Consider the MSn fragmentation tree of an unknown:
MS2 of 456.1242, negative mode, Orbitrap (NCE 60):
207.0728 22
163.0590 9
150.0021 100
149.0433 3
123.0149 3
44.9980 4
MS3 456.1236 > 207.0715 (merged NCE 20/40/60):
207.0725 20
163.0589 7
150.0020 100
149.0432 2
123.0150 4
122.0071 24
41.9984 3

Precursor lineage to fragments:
C22H22N3O6S- -(C11H9N2O5)-> C11H13NOS-
- Precursor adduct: [M+HCOO]-
- Which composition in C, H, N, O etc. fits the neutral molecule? C21H21N3O4S
- Predicted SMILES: CCCCC(=O)Nc1ccc(SCc2nnc(-c3ccc4c(c3)OCO4)o2)cc1
- Which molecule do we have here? N-[4-({[5-(2H-1,3-BENZODIOXOL-5-YL)-1,3,4-OXADIAZOL-2-YL]METHYL}SULFANYL)PHENYL]PENTANAMIDE
